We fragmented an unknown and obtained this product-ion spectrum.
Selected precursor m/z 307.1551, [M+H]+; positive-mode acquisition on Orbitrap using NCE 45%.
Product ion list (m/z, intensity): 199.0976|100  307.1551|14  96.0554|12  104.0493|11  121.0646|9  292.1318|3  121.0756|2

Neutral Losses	CH3 (a methyl radical) to 292.1318
Formula	C18H18N4O
Smiles	COc1ccc(Cc2c(N)nc(-c3ccccc3)nc2N)cc1
